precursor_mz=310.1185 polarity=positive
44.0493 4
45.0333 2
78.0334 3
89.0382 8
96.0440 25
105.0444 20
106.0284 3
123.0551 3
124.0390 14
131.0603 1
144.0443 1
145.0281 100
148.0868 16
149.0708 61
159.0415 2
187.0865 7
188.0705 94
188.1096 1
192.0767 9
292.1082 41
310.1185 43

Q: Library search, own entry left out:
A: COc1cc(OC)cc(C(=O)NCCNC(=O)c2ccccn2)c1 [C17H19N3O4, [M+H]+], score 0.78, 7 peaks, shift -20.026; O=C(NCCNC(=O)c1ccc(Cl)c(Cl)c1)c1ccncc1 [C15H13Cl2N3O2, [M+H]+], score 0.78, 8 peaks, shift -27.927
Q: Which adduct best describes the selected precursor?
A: [M+H]+
Q: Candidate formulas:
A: C17H15N3O3 (-0.4 ppm), C8H17FN7O3P (-0.7 ppm), C12H16ClN7O (+2.4 ppm), C11H21Cl2N5O (-3.5 ppm); 20 CHNOPSFCl formulas within 5 ppm
Q: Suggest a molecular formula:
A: C17H15N3O3
Q: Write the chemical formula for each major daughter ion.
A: 188.0705 C11H10NO2+; 149.0708 C8H9N2O+; 145.0281 C9H5O2+
Q: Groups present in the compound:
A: amide; benzene ring; pyridine; furan
Q: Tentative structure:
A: O=C(NCCNC(=O)c1cc2ccccc2o1)c1ccccn1
Q: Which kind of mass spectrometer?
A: Orbitrap ID-X
Q: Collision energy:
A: NCE 20/30/60 merged
